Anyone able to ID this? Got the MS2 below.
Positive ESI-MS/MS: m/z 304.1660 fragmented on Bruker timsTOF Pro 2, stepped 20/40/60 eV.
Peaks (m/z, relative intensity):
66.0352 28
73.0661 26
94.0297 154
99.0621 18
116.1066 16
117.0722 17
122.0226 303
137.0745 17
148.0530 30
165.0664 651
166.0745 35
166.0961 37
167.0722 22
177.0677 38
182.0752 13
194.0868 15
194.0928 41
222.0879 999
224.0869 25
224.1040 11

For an [M+H]+ ion, the uncharged species has mass 304.1660 - 1.0073 = 303.1587 Da.
Searched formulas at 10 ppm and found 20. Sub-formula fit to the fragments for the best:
C9H21N9OS -0.8 ppm, 87%
C16H21N3O3 +1.4 ppm, 97%
C14H26NO4P -4.0 ppm, 84%
C11H22ClN7O +4.2 ppm, 96%
C10H22N7O2P +4.8 ppm, 97%
Coverage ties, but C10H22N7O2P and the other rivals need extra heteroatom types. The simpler C16H21N3O3 is right (+1.4 ppm; RDBE 8).
Formulas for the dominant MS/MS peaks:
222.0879 C10H12N3O3+, loss of C6H10
194.0928 C9H12N3O2+, loss of C7H10O
177.0677 C9H9N2O2+, loss of C7H13NO
166.0961 C8H12N3O+, loss of C8H10O2
166.0745 C8H10N2O2+, loss of C8H12NO
165.0664 C8H9N2O2+, loss of C8H13NO
122.0226 C6H4NO2+, loss of C10H18N2O
94.0297 C5H4NO+, loss of C11H18N2O2
Fragment-to-structure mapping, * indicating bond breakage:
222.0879 *Oc1cc(C(=O)N2CCNC(=O)C2)ccn1
122.0226 *Oc1cc(C(*)=O)ccn1
94.0297 *Oc1cc(*)ccn1
The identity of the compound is O=C1CN(C(=O)c2ccnc(OC3CCCCC3)c2)CCN1, formula C16H21N3O3.
